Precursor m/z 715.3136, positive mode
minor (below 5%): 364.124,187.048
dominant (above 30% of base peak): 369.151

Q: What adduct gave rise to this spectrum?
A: [2M+Na]+
Q: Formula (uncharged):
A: C15H21F3N4O2
Q: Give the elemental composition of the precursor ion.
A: C30H42F6N8NaO4+
Q: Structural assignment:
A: COc1cccc(CNC(=O)N2CCN(CC(F)(F)F)C(C)C2)n1
Q: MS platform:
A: Bruker timsTOF Pro 2
Q: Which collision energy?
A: 40 eV
Q: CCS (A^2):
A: 251.3
